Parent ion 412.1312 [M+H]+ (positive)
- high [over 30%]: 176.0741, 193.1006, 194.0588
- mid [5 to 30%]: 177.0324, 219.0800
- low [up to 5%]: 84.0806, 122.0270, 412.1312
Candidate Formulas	C16H21F4N3O3S (-0.1 ppm), C12H27ClFN3O7S (-0.7 ppm), C24H17F4NO (-1.7 ppm), C13H22F5N3O4S (-2.9 ppm), C18H31Cl2NOS2 (+3.7 ppm); 93 CHNOPSFCl formulas within 5 ppm
Formula	C16H21F4N3O3S
Smiles	c1c(F)ccc(CNC(=O)NC2CCN(S(=O)(=O)CC)CC2)c1C(F)(F)F
Instrument	Orbitrap ID-X
Collision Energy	NCE 20%
